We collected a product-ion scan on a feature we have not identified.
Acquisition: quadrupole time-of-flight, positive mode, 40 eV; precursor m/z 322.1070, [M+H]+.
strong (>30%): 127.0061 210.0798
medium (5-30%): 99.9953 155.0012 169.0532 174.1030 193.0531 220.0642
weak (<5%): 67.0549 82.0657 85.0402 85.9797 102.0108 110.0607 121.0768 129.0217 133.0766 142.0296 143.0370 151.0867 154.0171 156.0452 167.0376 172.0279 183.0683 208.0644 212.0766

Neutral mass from [M+H]+: 322.1070 - 1.0073 = 321.0997 Da.
Mass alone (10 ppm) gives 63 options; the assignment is C14H16ClN5O2, error +1.5 ppm, RDBE 9.
Annotated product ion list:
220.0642 C11H11ClN3+, loss of C3H6N2O2
210.0798 C10H13ClN3+, loss of C4H4N2O2
174.1030 C10H12N3+, loss of C4H5ClN2O2
172.0279 C6H7ClN3O+, loss of C8H10N2O
155.0012 C6H4ClN2O+, loss of C8H13N3O
129.0217 C5H6ClN2+, loss of C9H11N3O2
127.0061 C5H4ClN2+, loss of C9H13N3O2
110.0607 C6H8NO+, loss of C8H9ClN4O
Substructures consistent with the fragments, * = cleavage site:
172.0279 *NC(=O)c1nc(C)ncc1Cl
155.0012 *C(=O)c1nc(C)ncc1Cl
129.0217 *c1nc(C)ncc1Cl
127.0061 *c1nc(C)ncc1Cl
Conclusion: 5-chloro-2-methyl-N-[(1S,2R)-2-(1H-pyrazol-4-yloxy)cyclopentyl]pyrimidine-4-carboxamide, C14H16ClN5O2, Cc1ncc(Cl)c(C(=O)NC2CCCC2Oc2cn[nH]c2)n1.
